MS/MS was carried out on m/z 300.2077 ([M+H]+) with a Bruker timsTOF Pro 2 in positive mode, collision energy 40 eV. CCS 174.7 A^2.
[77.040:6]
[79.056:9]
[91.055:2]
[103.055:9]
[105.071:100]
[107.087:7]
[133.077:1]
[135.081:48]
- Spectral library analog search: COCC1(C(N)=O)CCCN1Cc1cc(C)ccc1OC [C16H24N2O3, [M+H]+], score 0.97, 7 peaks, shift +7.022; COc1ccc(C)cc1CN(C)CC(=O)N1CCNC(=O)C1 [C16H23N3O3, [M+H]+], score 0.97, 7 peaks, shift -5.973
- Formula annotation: C18H25N3O
- What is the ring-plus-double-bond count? 8
- Connectivity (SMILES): COc1ccc(C)cc1CN1CCC(c2ccnn2C)CC1
- Identify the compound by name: 1-[(2-methoxy-5-methylphenyl)methyl]-4-(1-methyl-1H-pyrazol-5-yl)piperidine
